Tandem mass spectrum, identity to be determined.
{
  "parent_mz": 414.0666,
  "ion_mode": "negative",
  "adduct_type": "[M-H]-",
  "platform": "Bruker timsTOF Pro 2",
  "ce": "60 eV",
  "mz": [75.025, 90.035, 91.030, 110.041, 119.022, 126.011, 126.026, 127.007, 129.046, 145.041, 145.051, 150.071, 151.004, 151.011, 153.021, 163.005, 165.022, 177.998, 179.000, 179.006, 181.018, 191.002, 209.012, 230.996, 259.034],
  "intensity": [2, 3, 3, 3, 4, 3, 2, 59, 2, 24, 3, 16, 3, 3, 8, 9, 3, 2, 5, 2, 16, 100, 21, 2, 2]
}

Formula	C20H15ClFN3O4
Groups	ester, lactam, benzene ring, pyridine, pyrimidine, aryl fluoride, aryl chloride
Smiles	Fc1ccc(N2CCC(C(=O)OCc3cc(=O)n4cc(Cl)ccc4n3)C2=O)cc1
